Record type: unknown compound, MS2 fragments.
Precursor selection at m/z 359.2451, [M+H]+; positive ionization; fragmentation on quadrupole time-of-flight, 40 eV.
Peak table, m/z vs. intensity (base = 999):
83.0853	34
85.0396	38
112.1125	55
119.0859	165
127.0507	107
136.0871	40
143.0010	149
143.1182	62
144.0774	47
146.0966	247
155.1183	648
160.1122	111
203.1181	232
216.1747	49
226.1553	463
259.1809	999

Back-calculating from [M+H]+, 359.2451 - 1.0073 yields a neutral mass of 358.2378 Da.
Only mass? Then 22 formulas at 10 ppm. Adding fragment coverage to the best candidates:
C13H30N10S +0.7 ppm, 58%
C20H30N4O2 +2.6 ppm, 100%
C13H27FN10O +7.0 ppm, 84%
C15H28F2N8 -7.5 ppm, 91%
Alternative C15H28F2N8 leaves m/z 127.0507 unexplained; C20H30N4O2 annotates it as C5H7N2O2+.
Given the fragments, C20H30N4O2 is the most plausible formula (+2.6 ppm; RDBE 8).
How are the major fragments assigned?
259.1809 C16H23N2O+, loss of C4H8N2O
226.1553 C11H20N3O2+, loss of C9H11N
203.1181 C12H15N2O+, loss of C8H16N2O
155.1183 C8H15N2O+, loss of C12H16N2O
146.0966 C10H12N+, loss of C10H19N3O2
Proposed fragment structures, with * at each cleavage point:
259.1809 *C(=O)NC(CN1CCc2ccccc2C1)C(C)(C)C
226.1553 *CC(NC(=O)N1CC(C(N)=O)C1)C(C)(C)C
203.1181 *C(=O)NC(*)CN1CCc2ccccc2C1
146.0966 *CN1CCc2ccccc2C1
Candidate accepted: CC(C)(C)C(CN1CCc2ccccc2C1)NC(=O)N1CC(C(N)=O)C1, C20H30N4O2.
